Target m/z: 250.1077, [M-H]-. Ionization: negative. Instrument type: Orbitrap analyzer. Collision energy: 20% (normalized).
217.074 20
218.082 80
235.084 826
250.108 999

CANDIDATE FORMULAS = C7H18N5O3P (+1.0 ppm), C11H19F2NOS (-2.3 ppm), C14H18FNS (+2.3 ppm), C13H17NO4 (-3.1 ppm); 5 CHNOPSFCl formulas within 5 ppm
FORMULA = C13H17NO4
CLASS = Benzenoids > Benzene and substituted derivatives > Benzoic acids and derivatives
GROUPS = amide; phenol; alcohol; methoxy; benzene ring
SMILES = C=CCc1cc(OC)c(O)c(C(=O)NCCO)c1
NAME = Alibendol
